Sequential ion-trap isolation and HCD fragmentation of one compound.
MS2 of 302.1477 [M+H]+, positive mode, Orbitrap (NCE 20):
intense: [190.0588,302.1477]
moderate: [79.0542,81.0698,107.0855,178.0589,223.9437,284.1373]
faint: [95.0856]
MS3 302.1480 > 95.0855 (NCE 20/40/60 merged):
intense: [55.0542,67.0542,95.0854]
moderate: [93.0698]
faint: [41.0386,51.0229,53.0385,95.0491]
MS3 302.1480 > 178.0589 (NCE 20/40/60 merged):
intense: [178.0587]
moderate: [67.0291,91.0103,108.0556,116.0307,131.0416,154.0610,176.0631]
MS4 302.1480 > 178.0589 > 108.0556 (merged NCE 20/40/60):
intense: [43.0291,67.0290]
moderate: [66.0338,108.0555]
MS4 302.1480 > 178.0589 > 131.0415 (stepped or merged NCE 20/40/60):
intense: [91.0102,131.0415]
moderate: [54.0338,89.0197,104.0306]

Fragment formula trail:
C14H19F3N3O+ -(C7H8F3N3O)-> C7H11+
C14H19F3N3O+ -(C8H12O)-> C6H7F3N3+ -(CHF3)-> C5H6N3+
C14H19F3N3O+ -(C8H12O)-> C6H7F3N3+ -(CH2FN)-> C5H5F2N2+
Which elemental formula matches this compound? C14H18F3N3O. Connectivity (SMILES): Cc1cc(C(F)(F)F)nc(N2CCCC23CCOCC3)n1.
